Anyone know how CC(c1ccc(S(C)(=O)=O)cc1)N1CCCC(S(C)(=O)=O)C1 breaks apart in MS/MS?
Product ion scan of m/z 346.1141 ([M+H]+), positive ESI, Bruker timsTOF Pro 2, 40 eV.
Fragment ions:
**> 30 %** 121.0657,84.0818 [C5H10N+]
**5–30 %** 183.0483 [C9H11O2S+],164.0744 [C6H14NO2S+],103.0549 [C8H7+],91.0560 [C4H11S+]
**≤ 5 %** 104.0633 [C8H8+],93.0710 [C7H9+]
Ion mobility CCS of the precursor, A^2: 199.3
